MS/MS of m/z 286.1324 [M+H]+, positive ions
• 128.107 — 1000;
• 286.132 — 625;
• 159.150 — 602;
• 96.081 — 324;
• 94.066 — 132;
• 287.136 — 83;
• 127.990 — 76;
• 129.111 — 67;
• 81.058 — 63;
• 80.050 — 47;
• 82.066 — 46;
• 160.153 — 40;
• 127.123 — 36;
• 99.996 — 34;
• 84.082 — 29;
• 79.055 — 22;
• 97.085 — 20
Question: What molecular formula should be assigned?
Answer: C13H20ClN3O2
Question: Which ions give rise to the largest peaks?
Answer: 159.150 C8H19N2O+; 128.107 C7H14NO+; 127.990 C5H3ClNO+; 96.081 C6H10N+; 94.066 C6H8N+; 82.066 C5H8N+; 81.058 C5H7N+; 80.050 C5H6N+
Question: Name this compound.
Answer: 4-chloro-N-{[(2S,4S)-4-methoxy-1-methylpyrrolidin-2-yl]methyl}-N-methyl-1H-pyrrole-2-carboxamide
Question: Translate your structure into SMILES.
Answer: N1(C)CC(OC)CC1CN(C)C(=O)c1cc(Cl)c[nH]1
Question: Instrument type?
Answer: Bruker timsTOF Pro 2
Question: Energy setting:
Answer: 20/40/60 eV combined
Question: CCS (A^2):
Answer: 163.8
